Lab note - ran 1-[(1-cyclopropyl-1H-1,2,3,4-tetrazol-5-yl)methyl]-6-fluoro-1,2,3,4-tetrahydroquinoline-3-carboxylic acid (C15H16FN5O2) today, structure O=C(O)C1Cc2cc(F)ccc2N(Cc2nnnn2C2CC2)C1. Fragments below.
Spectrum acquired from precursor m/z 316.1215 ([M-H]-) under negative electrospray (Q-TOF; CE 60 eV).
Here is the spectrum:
81.0463:999 114.0357:24 126.0355:114 134.0399:731 141.0208:24 147.0501:88 148.0574:68 160.0547:42 160.0579:236
Ion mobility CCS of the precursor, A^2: 167.5
